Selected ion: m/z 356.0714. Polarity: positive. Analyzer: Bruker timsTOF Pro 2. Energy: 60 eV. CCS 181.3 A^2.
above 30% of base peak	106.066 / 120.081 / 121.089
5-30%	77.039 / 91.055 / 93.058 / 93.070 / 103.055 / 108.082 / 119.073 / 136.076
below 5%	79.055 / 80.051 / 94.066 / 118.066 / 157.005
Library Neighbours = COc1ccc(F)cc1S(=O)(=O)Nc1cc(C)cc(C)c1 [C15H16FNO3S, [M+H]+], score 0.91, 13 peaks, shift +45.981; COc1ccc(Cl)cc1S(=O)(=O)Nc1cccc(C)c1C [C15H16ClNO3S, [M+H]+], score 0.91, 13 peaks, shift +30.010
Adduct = [M+H]+
Formula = C16H18ClNO4S
Fragments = 121.089 C8H11N+; 120.081 C8H10N+; 106.066 C7H8N+
Diagnostic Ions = 77.039 = phenyl
Smiles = COc1cc(S(=O)(=O)Nc2cccc(C)c2C)c(OC)cc1Cl
Name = 4-chloro-N-(2,3-dimethylphenyl)-2,5-dimethoxybenzene-1-sulfonamide
